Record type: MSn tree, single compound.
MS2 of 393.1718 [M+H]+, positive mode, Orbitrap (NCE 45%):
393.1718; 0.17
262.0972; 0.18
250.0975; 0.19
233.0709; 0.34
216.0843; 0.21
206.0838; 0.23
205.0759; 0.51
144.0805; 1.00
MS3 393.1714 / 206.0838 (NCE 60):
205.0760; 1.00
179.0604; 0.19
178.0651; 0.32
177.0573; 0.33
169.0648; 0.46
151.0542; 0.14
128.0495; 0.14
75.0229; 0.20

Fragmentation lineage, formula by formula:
C25H21N4O+, minus C11H11N2O gives C14H10N2+
Formula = C25H20N4O
Class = Quinolines and derivatives / Quinoline carboxamides
Smiles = O=C(NCCc1c[nH]c2ccccc12)c1cc(-c2ccncc2)nc2ccccc12
